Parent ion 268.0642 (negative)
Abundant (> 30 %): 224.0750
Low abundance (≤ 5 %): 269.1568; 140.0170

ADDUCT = [M-H]-
FORMULA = C12H15NO4S
FRAGMENTS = 224.0750 C11H14NO2S-
SMILES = C1COCC1CN(C)C(=O)c1ccc(C(=O)O)s1
INSTRUMENT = Bruker timsTOF Pro 2
COLLISION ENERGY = 20 eV
CCS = 262.9
